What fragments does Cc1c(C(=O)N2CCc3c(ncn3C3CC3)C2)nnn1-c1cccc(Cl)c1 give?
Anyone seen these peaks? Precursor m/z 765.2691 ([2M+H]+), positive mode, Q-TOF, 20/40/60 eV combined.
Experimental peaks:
strong (>30%): 383.139 [C19H20ClN6O+]
medium (5-30%): 147.092 [C9H11N2+] 162.103 [C9H12N3+] 190.098 [C10H12N3O+]
weak (<5%): 135.092 [C8H11N2+] 164.119 [C9H14N3+] 194.037 355.132
